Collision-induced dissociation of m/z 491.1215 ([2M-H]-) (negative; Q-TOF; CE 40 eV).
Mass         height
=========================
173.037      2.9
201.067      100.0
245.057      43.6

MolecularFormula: C12H10N2O4. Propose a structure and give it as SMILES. O=C(O)c1cc(-c2ccc3c(c2)OCCO3)[nH]n1.
